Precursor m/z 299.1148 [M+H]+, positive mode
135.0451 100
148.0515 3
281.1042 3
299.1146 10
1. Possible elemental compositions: C12H15FN4O4 (-0.7 ppm), C14H22Cl2F2 (+2.9 ppm), C15H14N4O3 (+3.1 ppm), C12H18ClF3N2O (+5.2 ppm), C13H24Cl2O3 (-9.1 ppm); 38 CHNOPSFCl formulas within 10 ppm
2. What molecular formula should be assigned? C15H14N4O3
3. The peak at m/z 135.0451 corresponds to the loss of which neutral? C7H8N4O
4. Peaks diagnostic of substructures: 135.0451 = methylenedioxybenzyl or methoxybenzoyl
5. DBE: 11
6. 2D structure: COc1ccccc1C(=O)NCc1nc(-c2ccco2)n[nH]1
7. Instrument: Bruker timsTOF Pro 2
8. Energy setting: 20 eV
9. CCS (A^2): 169.7
